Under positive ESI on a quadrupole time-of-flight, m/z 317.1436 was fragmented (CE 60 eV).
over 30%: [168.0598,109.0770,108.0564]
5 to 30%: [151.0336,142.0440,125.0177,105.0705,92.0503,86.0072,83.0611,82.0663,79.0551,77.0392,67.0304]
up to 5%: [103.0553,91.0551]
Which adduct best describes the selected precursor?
[M+H]+
Give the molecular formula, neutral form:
C16H20N4OS
Structural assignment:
n1c(N)cc(C)nc1SC(C)C(=O)NCCc1ccccc1
